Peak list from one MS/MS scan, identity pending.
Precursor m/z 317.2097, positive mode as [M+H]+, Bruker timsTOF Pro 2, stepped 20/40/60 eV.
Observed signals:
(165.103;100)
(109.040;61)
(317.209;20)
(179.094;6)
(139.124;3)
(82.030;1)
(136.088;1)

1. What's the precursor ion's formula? C16H25N6O+
2. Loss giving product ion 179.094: C8H14N2
3. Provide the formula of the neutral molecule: C16H24N6O
4. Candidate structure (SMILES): C1CCN(C(=O)c2cn(CCCC)nc2C)C1c1n[nH]c(C)n1
